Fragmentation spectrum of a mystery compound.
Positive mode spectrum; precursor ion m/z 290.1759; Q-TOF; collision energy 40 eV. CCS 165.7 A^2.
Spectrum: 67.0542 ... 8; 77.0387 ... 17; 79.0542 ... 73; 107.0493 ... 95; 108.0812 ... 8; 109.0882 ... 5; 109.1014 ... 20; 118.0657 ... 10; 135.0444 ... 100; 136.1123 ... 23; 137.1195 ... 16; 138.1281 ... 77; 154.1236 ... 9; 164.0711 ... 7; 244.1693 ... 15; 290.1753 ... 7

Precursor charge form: [M+H]+. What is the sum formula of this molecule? C17H23NO3. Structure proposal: O=C(O)C(c1ccccc1)N1CCC2(O)CCCCC2C1. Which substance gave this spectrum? rac-2-[(4aR,8aR)-4a-hydroxy-decahydroisoquinolin-2-yl]-2-phenylacetic acid.
